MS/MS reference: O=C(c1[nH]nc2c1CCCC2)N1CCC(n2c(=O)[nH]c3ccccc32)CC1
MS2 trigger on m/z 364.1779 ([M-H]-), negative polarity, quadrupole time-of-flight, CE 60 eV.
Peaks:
132.0333,24
133.0412,100
216.1148,19
CCS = 194.1
